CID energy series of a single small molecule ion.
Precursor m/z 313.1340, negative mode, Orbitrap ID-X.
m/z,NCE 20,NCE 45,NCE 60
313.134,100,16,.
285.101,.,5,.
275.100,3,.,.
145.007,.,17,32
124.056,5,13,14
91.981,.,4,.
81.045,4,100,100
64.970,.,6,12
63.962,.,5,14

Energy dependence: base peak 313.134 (C13H21N4O3S-) at low CE -> 81.045 (C4H5N2-) at high CE.
What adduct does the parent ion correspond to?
[M-H]-
Annotate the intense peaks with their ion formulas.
81.045 C4H5N2-, 64.970 HO2S-, 63.962 O2S-
State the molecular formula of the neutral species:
C13H22N4O3S
Structure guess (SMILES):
Cn1cc(S(=O)(=O)NCC2(N3CCOCC3)CCC2)cn1
